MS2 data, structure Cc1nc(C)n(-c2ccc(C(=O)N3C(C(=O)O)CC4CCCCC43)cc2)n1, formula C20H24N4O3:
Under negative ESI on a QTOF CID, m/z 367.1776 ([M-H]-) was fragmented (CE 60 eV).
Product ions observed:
+++, above 30% of base peak: [172.088 [C10H10N3-] / 96.057 [C4H6N3-]]
++, 5-30%: [239.095 [C13H11N4O-] / 157.064]
Collision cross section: 196.3
